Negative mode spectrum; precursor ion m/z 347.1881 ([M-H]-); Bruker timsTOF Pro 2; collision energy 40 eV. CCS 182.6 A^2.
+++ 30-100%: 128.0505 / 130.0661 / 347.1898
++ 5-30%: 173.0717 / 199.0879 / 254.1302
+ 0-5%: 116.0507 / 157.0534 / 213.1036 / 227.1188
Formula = C21H24N4O
Smiles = n1ccccc1CN1CCC(NC(=O)Cc2c[nH]c3ccccc23)CC1
